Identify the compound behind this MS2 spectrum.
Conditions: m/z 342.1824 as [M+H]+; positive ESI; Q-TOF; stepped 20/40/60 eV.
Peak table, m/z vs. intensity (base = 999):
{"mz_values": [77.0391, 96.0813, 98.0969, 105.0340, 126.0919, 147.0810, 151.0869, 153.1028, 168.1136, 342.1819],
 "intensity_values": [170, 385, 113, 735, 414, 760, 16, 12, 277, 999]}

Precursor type [M+H]+; M(neutral) = 342.1824 - 1.0073 = 341.1751 Da.
41 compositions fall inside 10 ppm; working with C19H23N3O3 (+3.5 ppm; RDBE 10).
Candidate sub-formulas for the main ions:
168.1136 C8H14N3O+, loss of C11H10O2
147.0810 C10H11O+, loss of C9H13N3O2
126.0919 C7H12NO+, loss of C12H12N2O2
105.0340 C7H5O+, loss of C12H19N3O2
96.0813 C6H10N+, loss of C13H14N2O3
Likely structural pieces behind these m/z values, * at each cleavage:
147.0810 *C1(c2ccccc2)CCCO1
126.0919 *C1CN2CCCC2CO1
96.0813 *CC1CCCN1C*
The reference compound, c1ccc(C2(c3nc(C4CN5CCCC5CO4)no3)CCCO2)cc1, has the formula C19H23N3O3.
